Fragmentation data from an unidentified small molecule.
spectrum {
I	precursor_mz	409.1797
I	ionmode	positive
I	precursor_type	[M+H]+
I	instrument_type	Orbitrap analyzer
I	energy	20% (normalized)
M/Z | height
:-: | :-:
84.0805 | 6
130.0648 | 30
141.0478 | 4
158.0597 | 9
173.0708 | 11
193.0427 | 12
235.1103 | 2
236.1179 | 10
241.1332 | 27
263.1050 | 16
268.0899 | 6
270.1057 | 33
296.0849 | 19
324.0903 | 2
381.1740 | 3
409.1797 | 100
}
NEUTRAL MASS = 408.1732
PRECURSOR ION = C21H25N6OS+
FORMULA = C21H24N6OS
RDBE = 13
SMILES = Cc1cc(C)nc(SCc2c(C(=O)NC3CCCC3)nnn2-c2ccccc2)n1
